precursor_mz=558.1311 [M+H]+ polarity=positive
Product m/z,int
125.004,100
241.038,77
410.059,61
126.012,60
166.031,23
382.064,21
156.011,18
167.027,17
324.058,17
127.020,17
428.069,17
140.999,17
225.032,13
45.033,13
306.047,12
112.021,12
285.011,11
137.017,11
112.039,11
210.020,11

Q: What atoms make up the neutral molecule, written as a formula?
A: C21H27N5O9S2
Q: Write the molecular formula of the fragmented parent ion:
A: C21H28N5O9S2+
Q: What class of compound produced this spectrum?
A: Beta lactams
Q: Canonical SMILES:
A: COCC1=C(C(=O)OC(C)OC(=O)OC(C)C)N2C(=O)C(NC(=O)C(=NOC)c3csc(N)n3)C2SC1
Q: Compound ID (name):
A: cefpodoxime proxetil
Q: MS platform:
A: Orbitrap ID-X
Q: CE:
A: merged NCE 15/20/60
